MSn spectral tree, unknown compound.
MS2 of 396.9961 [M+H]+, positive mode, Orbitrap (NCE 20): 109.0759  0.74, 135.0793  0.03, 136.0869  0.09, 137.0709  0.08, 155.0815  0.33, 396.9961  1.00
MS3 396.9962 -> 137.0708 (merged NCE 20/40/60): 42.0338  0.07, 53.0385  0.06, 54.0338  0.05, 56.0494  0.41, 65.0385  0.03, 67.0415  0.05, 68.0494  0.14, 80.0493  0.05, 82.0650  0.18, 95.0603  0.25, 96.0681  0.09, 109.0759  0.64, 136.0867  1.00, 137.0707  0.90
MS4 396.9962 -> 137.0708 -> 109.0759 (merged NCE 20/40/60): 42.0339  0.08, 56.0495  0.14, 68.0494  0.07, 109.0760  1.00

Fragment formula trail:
C14H14BrN4O3S+ -(C7H5BrN2O2S)-> C7H9N2O+ -(CO)-> C6H9N2+
1. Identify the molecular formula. C14H13BrN4O3S
2. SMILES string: Cc1c(CC(=O)NS(=O)(=O)c2cc(Br)cc(C#N)c2)cnn1C
